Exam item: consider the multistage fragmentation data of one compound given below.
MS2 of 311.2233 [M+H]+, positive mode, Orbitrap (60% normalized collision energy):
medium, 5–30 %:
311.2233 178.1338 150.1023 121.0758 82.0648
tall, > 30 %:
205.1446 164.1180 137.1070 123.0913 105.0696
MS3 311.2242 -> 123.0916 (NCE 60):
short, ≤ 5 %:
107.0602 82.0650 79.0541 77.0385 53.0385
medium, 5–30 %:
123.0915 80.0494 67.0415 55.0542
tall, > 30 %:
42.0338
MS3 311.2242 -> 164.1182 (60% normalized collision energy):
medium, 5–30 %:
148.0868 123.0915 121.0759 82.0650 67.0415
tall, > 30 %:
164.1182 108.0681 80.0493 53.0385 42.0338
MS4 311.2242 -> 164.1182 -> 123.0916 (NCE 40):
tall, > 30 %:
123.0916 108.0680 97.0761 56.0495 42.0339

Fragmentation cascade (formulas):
C19H27N4+ -(C12H16N2)-> C7H11N2+
C19H27N4+ -(C10H13N)-> C9H14N3+ -(C2H3N)-> C7H11N2+
FORMULA: C19H26N4
SMILES: Cc1nc(C)c(C)c(N2CCN(CCc3ccccc3)CC2)n1
